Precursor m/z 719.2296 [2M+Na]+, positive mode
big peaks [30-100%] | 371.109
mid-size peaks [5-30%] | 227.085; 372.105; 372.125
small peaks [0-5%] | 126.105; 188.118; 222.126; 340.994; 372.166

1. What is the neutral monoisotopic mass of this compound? 348.1198
2. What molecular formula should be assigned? C17H15F3N4O
3. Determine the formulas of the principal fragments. 371.109 C17H15F3N4NaO+
4. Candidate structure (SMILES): O=C(NCc1ccc2ccccc2c1)Nc1cnn(CC(F)(F)F)c1
5. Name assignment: 1-[(naphthalen-2-yl)methyl]-3-[1-(2,2,2-trifluoroethyl)-1H-pyrazol-4-yl]urea
6. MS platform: Bruker timsTOF Pro 2
7. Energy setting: 60 eV
8. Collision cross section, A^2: 255.1
